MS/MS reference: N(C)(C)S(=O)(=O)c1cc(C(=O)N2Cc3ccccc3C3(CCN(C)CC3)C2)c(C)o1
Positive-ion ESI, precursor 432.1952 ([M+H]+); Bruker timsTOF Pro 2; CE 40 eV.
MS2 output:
mass	124.0761	129.0703	157.1013	158.0972	186.1282	200.1441	215.1544	216.0332	218.0305	432.1955
height	4	3	2	3	10	3	4	80	5	100
label	C7H10NO+	C10H9+	C12H13+	C11H12N+	C13H16N+	C14H18N+	C14H19N2+	C8H10NO4S+	-	C22H30N3O4S+
Collision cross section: 201.8
